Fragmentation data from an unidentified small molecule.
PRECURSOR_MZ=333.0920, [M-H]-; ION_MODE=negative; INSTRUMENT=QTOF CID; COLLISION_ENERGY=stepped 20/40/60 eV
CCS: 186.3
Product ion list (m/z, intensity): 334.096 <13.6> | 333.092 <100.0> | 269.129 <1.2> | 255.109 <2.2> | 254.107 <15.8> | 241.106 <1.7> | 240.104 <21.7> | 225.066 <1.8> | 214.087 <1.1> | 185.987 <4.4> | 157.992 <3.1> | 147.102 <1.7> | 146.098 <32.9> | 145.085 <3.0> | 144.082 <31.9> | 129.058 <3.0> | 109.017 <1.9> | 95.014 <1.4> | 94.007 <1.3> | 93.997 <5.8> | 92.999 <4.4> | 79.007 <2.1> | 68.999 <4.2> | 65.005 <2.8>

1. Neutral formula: C16H18N2O4S
2. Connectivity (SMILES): CCc1cccc2c1N(C(=O)c1coc(S(=O)(=O)NC)c1)CC2
